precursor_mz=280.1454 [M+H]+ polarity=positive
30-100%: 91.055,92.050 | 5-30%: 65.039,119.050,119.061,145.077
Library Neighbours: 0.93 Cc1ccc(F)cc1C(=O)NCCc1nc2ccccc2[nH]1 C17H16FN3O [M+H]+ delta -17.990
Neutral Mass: 279.1372
Formula: C17H17N3O
Smiles: Cc1ccc(C(=O)NC(C)c2nc3ccccc3[nH]2)cc1
Instrument: Bruker timsTOF Pro 2
Collision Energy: 60 eV
Ccs: 170.6
